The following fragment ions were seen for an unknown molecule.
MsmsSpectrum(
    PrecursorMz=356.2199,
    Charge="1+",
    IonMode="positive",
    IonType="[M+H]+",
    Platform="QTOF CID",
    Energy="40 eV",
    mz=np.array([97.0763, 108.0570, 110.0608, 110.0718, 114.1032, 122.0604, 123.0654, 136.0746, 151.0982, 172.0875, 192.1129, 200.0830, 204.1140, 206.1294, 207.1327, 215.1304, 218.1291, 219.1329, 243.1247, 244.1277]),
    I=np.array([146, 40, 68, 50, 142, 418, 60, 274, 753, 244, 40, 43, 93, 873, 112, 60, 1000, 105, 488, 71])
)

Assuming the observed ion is [M+H]+, M is 356.2199 - 1.0073 = 355.2126 Da.
Candidates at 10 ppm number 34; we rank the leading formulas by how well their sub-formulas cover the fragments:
C18H25N7O +1.6 ppm, 98%
C15H26FN7O2 -1.6 ppm, 96%
C20H28F3NO +0.9 ppm, 92%
C22H29NO3 -6.0 ppm, 90%
C18H30FN3OS +9.2 ppm, 90%
Parsimony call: C18H25N7O (+1.6 ppm, RDBE 10) beats C15H26FN7O2, which covers the fragments equally but needs more heteroatom kinds.
Here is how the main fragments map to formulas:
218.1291 C12H16N3O+, loss of C6H10N4
215.1304 C12H15N4+, loss of C6H11N3O
206.1294 C11H16N3O+, loss of C7H10N4
204.1140 C11H14N3O+, loss of C7H12N4
172.0875 C10H10N3+, loss of C8H16N4O
151.0982 C7H11N4+, loss of C11H15N3O
110.0718 C5H8N3+, loss of C13H18N4O
Likely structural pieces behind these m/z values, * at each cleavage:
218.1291 *CCC(C*)c1cc(O)nc(N2CCCC2)n1
215.1304 *c1cc(C2CCN(*)C2)nc(N2CCCC2)n1
110.0718 *CNc1nccnc1*
Conclusion: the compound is CCNc1nccnc1N1CCC(c2cc(O)nc(N3CCCC3)n2)C1, formula C18H25N7O.
